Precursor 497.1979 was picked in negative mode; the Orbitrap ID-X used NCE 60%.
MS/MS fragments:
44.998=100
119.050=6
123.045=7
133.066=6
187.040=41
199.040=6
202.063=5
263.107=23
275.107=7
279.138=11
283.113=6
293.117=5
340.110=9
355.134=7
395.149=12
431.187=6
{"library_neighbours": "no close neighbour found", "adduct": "[M+HCOO]-", "formula": "C24H30F2O6", "precursor_ion": "C25H31F2O8-", "fragments": "431.187 C24H28FO6-; 395.149 C23H23O6-; 133.066 C9H9O-; 123.045 C7H7O2-; 119.050 C8H7O-", "class": "Lipids and lipid-like molecules > Steroids and steroid derivatives > Hydroxysteroids", "name": "Fluocinolone acetonide", "smiles": "CC1(C)OC2CC3C4CC(F)C5=CC(=O)C=CC5(C)C4(F)C(O)CC3(C)C2(C(=O)CO)O1"}
